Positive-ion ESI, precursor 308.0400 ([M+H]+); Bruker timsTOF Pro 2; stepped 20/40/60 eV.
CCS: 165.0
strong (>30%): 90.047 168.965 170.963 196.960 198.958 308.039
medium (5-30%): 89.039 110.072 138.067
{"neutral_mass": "307.0320", "precursor_ion": "C13H15BrN3O+", "fragments": "196.960 C8H6BrO+, 168.965 C7H6Br+, 138.067 C6H8N3O+, 110.072 C5H8N3+, 90.047 C7H6+, 89.039 C7H5+", "formula": "C13H14BrN3O", "rdbe": "8", "groups": "amide, benzene ring, pyrazole, aryl bromide", "name": "2-bromo-N,4-dimethyl-N-(1-methyl-1H-pyrazol-4-yl)benzamide", "smiles": "c1nn(C)cc1N(C)C(=O)c1ccc(C)cc1Br"}
